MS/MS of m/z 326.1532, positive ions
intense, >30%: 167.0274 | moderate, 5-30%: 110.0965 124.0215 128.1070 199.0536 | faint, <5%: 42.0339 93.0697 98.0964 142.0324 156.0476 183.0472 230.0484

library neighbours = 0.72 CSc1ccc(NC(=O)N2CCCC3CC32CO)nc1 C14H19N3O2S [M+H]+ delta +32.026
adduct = [M+H]+
formula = C15H23N3O3S
fragments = 199.0536 C8H11N2O2S+; 167.0274 C7H7N2OS+; 128.1070 C7H14NO+; 124.0215 C6H6NS+; 110.0965 C7H12N+
smiles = COC(C)c1nc(CNC(=O)N2CCC3(CCO3)CC2)cs1
instrument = Orbitrap ID-X
collision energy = NCE 30%
